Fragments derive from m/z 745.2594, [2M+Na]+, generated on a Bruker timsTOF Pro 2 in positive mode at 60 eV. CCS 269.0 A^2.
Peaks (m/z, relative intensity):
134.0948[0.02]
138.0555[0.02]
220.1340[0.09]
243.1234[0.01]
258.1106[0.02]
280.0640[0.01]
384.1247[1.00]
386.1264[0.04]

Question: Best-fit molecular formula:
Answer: C19H23NO4S
Question: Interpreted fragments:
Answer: 384.1247 C19H23NNaO4S+; 220.1340 C13H18NO2+
Question: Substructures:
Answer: amide; sulfone; benzene ring; furan
Question: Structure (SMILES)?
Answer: CN(C(=O)c1occc1CS(=O)(=O)c1ccccc1)C1CCCCC1
Question: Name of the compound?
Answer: 3-[(benzenesulfonyl)methyl]-N-cyclohexyl-N-methylfuran-2-carboxamide
